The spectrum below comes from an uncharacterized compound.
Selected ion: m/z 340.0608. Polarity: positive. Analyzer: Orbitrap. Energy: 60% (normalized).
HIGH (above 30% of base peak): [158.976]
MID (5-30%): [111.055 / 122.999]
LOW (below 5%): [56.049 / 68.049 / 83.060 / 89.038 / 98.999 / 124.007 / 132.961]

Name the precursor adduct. [M+H]+. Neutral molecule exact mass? 339.0541. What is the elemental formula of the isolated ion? C15H16Cl2N3O2+. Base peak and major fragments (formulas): 158.976 C7H5Cl2+, 124.007 C7H5Cl+, 122.999 C7H4Cl+, 111.055 C5H7N2O+. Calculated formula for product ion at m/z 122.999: C7H4Cl+. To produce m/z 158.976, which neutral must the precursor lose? C8H11N3O2. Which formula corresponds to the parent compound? C15H15Cl2N3O2. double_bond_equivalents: 9. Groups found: amide; methoxy; benzene ring; pyrimidine; aryl chloride. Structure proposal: CCN(Cc1ccc(Cl)c(Cl)c1)C(=O)c1ccnc(OC)n1.
